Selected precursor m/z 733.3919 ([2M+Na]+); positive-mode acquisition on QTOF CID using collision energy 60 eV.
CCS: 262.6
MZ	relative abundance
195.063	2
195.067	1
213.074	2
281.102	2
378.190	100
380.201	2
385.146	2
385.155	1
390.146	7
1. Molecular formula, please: C19H25N5O2
2. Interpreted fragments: 378.190 C19H25N5NaO2+
3. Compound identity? 2-[4-(1H-pyrrol-1-yl)-1H-pyrazol-1-yl]-1-[4-(pyrrolidine-1-carbonyl)piperidin-1-yl]ethan-1-one
4. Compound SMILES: O=C(Cn1cc(-n2cccc2)cn1)N1CCC(C(=O)N2CCCC2)CC1
